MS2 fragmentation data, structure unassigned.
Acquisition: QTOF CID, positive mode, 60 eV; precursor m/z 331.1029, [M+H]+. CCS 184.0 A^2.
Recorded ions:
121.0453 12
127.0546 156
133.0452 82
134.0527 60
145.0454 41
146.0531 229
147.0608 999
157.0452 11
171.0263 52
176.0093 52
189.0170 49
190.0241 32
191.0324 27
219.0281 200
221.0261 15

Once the [M+H]+ adduct is accounted for, M = 331.1029 - 1.0073 = 330.0956 Da.
Elemental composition C16H15FN4OS (+1.7 ppm, RDBE 11), picked from 75 formulas within 10 ppm.
Here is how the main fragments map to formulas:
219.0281 C12H8FOS+, loss of C4H8N4
190.0241 C11H7FS+, loss of C5H9N4O
189.0170 C11H6FS+, loss of C5H10N4O
176.0093 C10H5FS+, loss of C6H11N4O
171.0263 C11H7S+, loss of C5H9FN4O
Putative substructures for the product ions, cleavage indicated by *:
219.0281 *C(=O)c1cc(-c2ccc(F)cc2)c(C)s1
190.0241 *c1cc(-c2ccc(F)cc2)c(C)s1
189.0170 *c1cc(-c2ccc(F)cc2)c(C)s1
176.0093 *c1cc(-c2ccc(F)cc2)c(*)s1
Matched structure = 4-(4-fluorophenyl)-5-methyl-N-[(1-methyl-1H-1,2,4-triazol-5-yl)methyl]thiophene-2-carboxamide, C16H15FN4OS, Cc1sc(C(=O)NCc2ncnn2C)cc1-c1ccc(F)cc1
